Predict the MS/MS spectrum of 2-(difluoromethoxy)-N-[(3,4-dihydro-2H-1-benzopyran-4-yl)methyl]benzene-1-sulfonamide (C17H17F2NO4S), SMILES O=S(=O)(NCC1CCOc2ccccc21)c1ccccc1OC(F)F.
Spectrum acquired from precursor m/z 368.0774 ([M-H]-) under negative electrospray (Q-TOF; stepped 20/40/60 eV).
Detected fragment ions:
93.035 [64],
108.022 [54],
133.067 [26],
153.997 [153],
156.997 [53],
172.008 [343],
318.081 [1000],
319.080 [63],
368.077 [277]
Ion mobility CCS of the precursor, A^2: 179.0
